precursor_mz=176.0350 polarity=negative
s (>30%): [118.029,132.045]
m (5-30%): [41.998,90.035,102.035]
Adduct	[M-H]-
Candidate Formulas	C7H9F2NS (-0.6 ppm), C9H7NO3 (-1.8 ppm), C4H8ClN5O (+3.0 ppm)
Formula	C9H7NO3
Precursor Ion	C9H6NO3-
Fragments	132.045 C8H6NO-; 118.029 C7H4NO-; 102.035 C7H4N-; 90.035 C6H4N-
Smiles	O=C(O)Cc1noc2ccccc12
Instrument	Orbitrap ID-X, MSn scans merged into one pseudo-MS2
Collision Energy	merged NCE 15/20/40/60
